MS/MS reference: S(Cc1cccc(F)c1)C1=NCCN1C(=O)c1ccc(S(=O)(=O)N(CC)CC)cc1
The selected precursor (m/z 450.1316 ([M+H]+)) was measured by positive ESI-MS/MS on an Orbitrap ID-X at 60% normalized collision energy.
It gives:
5 to 30% | 63.9851 92.0164 [C2H6NOS+] 95.0490 120.0477 [C4H10NOS+] 240.0692 [C11H14NO3S+]
over 30% | 105.0334 [C7H5O+] 109.0448 [C7H6F+] 176.1072
